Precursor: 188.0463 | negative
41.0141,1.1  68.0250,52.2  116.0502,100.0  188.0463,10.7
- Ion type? [M-H]-
- Neutral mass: 189.0538
- Predicted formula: C9H7N3O2
- Which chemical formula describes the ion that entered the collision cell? C9H6N3O2-
- Write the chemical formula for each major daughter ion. 68.0250 C2H2N3-
- Assigned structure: O=C(O)c1cccc(-n2ccnn2)c1
- Which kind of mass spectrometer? Orbitrap ID-X
- Collision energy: merged NCE 20/30/60
